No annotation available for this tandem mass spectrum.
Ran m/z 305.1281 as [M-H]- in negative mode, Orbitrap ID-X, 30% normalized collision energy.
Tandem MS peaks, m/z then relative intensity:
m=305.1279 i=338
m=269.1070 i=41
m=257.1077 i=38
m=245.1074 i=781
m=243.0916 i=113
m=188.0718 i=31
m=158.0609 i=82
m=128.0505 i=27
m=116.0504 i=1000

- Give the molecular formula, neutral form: C19H18N2O2
- What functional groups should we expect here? alcohol; benzene ring; indole
- Putative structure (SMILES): OCC(O)C(c1c[nH]c2ccccc12)c1c[nH]c2ccccc12
- Identity: Fusarindole B
